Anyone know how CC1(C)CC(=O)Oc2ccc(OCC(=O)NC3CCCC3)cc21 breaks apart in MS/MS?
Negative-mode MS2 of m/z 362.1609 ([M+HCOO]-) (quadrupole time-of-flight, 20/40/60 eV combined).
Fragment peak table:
316.1553 100 C18H22NO4-
191.0718 80 C11H11O3-
258.1505 38 C16H20NO2-
163.0760 12 C10H11O2-
121.0296 8 C7H5O2-
148.0518 7 C9H8O2-
108.0227 3 C6H4O2-
210.0705 2
CCS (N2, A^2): 186.6
